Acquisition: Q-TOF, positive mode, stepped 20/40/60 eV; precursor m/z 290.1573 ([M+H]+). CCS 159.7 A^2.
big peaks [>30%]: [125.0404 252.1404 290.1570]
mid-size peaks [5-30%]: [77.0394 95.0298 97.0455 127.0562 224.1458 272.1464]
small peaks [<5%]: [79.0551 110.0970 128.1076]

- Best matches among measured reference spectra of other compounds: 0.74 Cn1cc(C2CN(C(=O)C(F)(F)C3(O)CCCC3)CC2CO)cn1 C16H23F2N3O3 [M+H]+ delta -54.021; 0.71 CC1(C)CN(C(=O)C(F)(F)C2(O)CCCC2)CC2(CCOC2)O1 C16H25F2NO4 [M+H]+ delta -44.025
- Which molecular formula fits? C14H21F2NO3
- Label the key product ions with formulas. 272.1464 C14H20F2NO2+; 128.1076 C7H14NO+; 110.0970 C7H12N+; 95.0298 C3H5F2O+
- Elucidated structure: C1CCCC1(O)C(F)(F)C(=O)N1CCC2OCCC2C1
